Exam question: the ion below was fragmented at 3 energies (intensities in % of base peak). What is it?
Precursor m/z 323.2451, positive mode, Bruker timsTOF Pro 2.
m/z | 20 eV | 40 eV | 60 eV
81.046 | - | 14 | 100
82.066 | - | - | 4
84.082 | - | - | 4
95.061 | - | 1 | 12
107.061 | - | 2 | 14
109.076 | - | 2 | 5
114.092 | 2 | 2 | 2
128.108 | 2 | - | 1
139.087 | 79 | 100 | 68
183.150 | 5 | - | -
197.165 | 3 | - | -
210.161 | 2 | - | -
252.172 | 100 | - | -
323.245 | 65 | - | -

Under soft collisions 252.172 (C13H22N3O2+) leads; under hard collisions 81.046 (C4H5N2+) leads.
1. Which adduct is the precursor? [M+H]+
2. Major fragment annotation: 252.172 C13H22N3O2+, 139.087 C7H11N2O+, 107.061 C6H7N2+, 95.061 C5H7N2+, 81.046 C4H5N2+
3. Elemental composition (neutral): C17H30N4O2
4. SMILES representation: COCCn1cc(CN2CC(OC)CC2CN2CCCC2)cn1
